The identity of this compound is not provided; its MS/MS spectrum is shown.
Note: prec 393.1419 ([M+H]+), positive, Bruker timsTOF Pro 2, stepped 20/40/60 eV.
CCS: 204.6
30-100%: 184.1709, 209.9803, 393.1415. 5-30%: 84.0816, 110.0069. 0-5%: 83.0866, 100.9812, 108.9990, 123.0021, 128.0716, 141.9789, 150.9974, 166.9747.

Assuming [M+H]+, subtracting the adduct gives 393.1419 - 1.0073 = 392.1346 Da for the neutral.
Accurate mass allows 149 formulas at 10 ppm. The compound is C18H24N4O2S2 (+1.4 ppm, 9 rings plus double bonds).
Fragments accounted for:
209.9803 C7H4N3OS2+, loss of C11H21NO
184.1709 C11H22NO+, loss of C7H3N3OS2
128.0716 C6H10NO2+, loss of C12H15N3S2
84.0816 C5H10N+, loss of C13H15N3O2S2; tetrahydropyridinium (piperidine type)
Bond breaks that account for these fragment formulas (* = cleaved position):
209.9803 *C(=O)Nc1nnc(-c2ccsc2)s1
184.1709 *N1CCC(OCC2CCCC2)CC1
128.0716 *OC1CCN(C(*)=O)CC1
84.0816 *C1CCN(*)CC1
The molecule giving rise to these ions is O=C(Nc1nnc(-c2ccsc2)s1)N1CCC(OCC2CCCC2)CC1 (C18H24N4O2S2).
